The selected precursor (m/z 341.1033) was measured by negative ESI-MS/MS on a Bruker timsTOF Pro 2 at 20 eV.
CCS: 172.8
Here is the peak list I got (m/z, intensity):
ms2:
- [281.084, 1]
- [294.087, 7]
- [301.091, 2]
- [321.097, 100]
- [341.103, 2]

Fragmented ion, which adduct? [M-H]-
Monoisotopic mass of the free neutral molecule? 342.1104
Best-fit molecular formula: C15H14F4N4O
Formula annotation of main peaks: 321.097 C15H12F3N4O-; 294.087 C14H11F3N3O-
What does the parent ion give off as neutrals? FH (hydrogen fluoride) to 321.097
Which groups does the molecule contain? amide, benzene ring, piperidine, trifluoromethyl, aryl fluoride
Which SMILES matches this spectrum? FC(F)(F)c1cccc(C(=O)N2CCCCC2c2nc[nH]n2)c1F
What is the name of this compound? 1-[2-fluoro-3-(trifluoromethyl)benzoyl]-2-(1H-1,2,4-triazol-3-yl)piperidine
